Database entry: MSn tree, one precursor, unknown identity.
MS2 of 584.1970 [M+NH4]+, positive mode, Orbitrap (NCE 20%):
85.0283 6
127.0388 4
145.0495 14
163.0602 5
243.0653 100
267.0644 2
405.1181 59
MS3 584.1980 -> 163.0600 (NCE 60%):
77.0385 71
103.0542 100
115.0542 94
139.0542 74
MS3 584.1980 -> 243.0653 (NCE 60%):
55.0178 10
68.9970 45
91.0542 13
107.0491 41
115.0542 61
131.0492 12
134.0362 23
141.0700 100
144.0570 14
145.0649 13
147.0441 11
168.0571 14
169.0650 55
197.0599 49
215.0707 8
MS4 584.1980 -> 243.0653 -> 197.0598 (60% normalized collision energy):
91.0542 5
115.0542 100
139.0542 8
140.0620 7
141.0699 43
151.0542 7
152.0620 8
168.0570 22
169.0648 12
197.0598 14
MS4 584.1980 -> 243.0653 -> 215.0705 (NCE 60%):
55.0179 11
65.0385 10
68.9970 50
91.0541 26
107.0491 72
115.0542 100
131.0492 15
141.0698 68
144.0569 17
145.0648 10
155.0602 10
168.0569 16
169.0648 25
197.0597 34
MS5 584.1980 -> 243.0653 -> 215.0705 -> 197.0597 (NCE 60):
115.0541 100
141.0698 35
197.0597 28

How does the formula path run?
C26H34NO14+ -(C20H23NO9)-> C6H11O5+
C26H34NO14+ -(C12H23NO10)-> C14H11O4+ -(CH2O2)-> C13H9O2+
C26H34NO14+ -(C12H23NO10)-> C14H11O4+ -(CO)-> C13H11O3+ -(H2O)-> C13H9O2+
{"formula": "C26H30O14", "smiles": "OCC1OC(Oc2cc(O)cc(-c3cc4ccc(OC5OC(CO)C(O)C(O)C5O)cc4o3)c2)C(O)C(O)C1O", "name": "Mulberroside F", "main_genus": "Morus"}
